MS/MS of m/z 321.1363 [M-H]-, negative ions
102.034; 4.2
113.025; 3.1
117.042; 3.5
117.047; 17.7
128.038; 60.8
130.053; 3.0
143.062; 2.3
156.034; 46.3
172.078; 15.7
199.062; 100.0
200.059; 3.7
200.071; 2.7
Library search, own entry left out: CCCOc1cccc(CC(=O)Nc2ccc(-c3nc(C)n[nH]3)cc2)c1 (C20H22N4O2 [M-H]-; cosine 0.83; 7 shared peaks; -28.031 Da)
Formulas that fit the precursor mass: C12H24Cl2N6 (-1.2 ppm), C18H18N4O2 (+1.9 ppm), C18H26OS2 (+3.3 ppm), C11H23FN6S2 (+8.1 ppm), C15H22N4O2S (-8.6 ppm); 38 CHNOPSFCl formulas within 10 ppm
Suggest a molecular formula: C18H18N4O2
Interpret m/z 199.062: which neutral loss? C8H10O
What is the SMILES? COC(C(=O)Nc1ccc(-c2nc(C)n[nH]2)cc1)c1ccccc1
MS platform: Bruker timsTOF Pro 2
Collision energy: 60 eV
Collision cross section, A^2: 186.9
